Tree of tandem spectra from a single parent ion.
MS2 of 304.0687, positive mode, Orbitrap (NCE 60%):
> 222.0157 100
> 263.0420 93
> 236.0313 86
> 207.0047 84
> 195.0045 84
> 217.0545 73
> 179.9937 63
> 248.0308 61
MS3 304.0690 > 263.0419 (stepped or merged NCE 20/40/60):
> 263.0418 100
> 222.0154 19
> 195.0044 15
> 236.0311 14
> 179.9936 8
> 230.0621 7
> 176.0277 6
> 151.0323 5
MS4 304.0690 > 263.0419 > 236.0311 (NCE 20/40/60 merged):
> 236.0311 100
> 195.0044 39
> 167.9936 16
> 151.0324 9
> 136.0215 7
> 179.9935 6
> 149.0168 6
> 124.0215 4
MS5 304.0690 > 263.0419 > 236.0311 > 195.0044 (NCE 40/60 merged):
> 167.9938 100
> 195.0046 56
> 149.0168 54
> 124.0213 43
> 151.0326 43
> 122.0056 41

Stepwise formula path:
C13H14N5S2+ -(C2H3N)-> C11H11N4S2+ -(CHN)-> C10H10N3S2+ -(C2H3N)-> C8H7N2S2+
Ionization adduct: [M+H]+. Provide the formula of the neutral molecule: C13H13N5S2. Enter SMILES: CNc1nc(-c2cccc(-c3csc(NC)n3)n2)cs1.
